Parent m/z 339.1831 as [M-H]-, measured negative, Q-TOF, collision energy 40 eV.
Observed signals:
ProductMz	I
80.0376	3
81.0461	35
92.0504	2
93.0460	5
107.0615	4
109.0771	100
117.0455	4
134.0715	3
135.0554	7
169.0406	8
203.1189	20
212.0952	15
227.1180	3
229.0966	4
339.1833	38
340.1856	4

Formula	C19H24N4O2
Name	N-[2-(piperidine-1-carbonyl)phenyl]-3-propyl-1H-pyrazole-5-carboxamide
Smiles	CCCc1cc(C(=O)Nc2ccccc2C(=O)N2CCCCC2)[nH]n1
